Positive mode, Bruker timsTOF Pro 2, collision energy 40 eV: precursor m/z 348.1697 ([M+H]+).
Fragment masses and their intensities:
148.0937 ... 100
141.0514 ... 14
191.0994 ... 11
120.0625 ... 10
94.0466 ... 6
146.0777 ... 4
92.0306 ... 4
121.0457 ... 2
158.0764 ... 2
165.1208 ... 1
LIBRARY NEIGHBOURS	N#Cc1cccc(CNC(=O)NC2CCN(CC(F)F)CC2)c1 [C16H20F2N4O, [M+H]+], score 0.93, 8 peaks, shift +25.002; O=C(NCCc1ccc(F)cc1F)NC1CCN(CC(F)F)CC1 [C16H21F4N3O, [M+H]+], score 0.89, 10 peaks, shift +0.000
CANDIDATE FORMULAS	C16H21F4N3O (+1.0 ppm), C15H26ClF4NO (-4.3 ppm), C18H22FN3O3 (-6.0 ppm), C11H22FN9OS (-8.0 ppm), C15H23F2N3O4 (-9.3 ppm); 49 CHNOPSFCl formulas within 10 ppm
FORMULA	C16H21F4N3O
SMILES	O=C(NCCc1c(F)cccc1F)NC1CCN(CC(F)F)CC1
